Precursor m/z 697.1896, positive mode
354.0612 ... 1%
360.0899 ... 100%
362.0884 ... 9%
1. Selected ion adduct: [2M+Na]+
2. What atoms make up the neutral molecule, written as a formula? C17H15N5OS
3. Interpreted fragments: 360.0899 C17H15N5NaOS+
4. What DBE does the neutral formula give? 13
5. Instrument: Bruker timsTOF Pro 2
6. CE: 40 eV
7. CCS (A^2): 243.5
